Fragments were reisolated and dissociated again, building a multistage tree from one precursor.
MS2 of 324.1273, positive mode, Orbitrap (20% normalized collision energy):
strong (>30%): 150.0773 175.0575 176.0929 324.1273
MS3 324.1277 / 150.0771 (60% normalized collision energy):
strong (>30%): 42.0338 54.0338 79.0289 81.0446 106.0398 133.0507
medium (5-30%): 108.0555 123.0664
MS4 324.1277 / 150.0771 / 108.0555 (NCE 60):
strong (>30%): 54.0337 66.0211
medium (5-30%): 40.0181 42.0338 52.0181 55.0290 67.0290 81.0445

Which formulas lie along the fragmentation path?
C17H18N5S+, minus C11H10S gives C6H8N5+, minus CH2N2 gives C5H6N3+
Question: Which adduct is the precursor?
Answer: [M+H]+
Question: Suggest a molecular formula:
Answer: C17H17N5S
Question: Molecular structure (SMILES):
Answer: CC(Cc1csc2ccccc12)Nc1ncnc2c1ncn2C
